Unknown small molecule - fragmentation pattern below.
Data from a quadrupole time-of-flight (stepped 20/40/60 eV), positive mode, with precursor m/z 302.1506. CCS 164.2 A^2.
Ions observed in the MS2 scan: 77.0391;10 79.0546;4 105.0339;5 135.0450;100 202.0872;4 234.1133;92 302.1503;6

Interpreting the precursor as [M+H]+ gives M = 302.1506 - 1.0073, i.e. 301.1433 Da.
10 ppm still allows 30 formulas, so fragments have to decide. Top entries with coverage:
C9H19N9OS 0.0 ppm, 100%
C13H20FN3O4 -1.5 ppm, 100%
C16H19N3O3 +2.3 ppm, 100%
C11H20ClN7O +5.1 ppm, 100%
C10H20N7O2P +5.7 ppm, 100%
Result: C16H19N3O3 (+2.3 ppm, RDBE 9). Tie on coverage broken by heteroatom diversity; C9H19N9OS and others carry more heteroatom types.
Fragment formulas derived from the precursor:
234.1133 C13H16NO3+, loss of C3H4N2
135.0450 C8H7O2+, loss of C8H13N3O
105.0339 C7H5O+, loss of C9H15N3O2
79.0546 C6H7+, loss of C10H13N3O3
77.0391 C6H5+, loss of C10H15N3O3; phenyl
Substructures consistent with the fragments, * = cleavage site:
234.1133 *C1CC(OC)CN1Cc1cccc2c1OCO2
135.0450 *Cc1cccc2c1OCO2
Identified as 2-[(4R)-1-[(1,3-dioxaindan-4-yl)methyl]-4-methoxypyrrolidin-2-yl]-1H-imidazole (C16H19N3O3); SMILES: c1ccc(CN2CC(OC)CC2c2ncc[nH]2)c2c1OCO2
